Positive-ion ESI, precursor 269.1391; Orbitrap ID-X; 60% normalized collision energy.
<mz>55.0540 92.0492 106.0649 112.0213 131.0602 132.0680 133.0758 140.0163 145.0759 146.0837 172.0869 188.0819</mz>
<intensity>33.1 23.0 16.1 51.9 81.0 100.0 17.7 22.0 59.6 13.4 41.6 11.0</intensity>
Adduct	[M+H]+
Formula	C15H16N4O
Groups	benzene ring, imidazole
Smiles	Cc1nc2ccccc2n1Cc1noc(C2(C)CC2)n1
